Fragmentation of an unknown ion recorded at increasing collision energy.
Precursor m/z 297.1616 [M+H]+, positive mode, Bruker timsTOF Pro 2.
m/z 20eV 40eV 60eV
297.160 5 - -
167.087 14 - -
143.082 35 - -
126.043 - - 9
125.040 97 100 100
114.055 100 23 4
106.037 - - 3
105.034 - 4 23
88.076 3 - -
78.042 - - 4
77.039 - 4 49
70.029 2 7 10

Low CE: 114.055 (C5H8NO2+) most intense. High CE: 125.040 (C7H6FO+) most intense.
formula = C15H21FN2O3
smiles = C1COCCN1C(=O)NCc1ccc(OC(C)C)c(F)c1
